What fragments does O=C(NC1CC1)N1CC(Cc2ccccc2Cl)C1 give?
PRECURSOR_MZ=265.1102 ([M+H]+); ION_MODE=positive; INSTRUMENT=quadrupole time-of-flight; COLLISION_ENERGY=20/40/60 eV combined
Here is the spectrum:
**MEDIUM, 5–30 %** 89.0386 [C7H5+],115.0545 [C9H7+],128.0622 [C10H8+],129.0700 [C10H9+],130.0779 [C10H10+],165.0471 [C10H10Cl+]
**LARGE, > 30 %** 125.0157 [C7H6Cl+]
CCS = 160.9
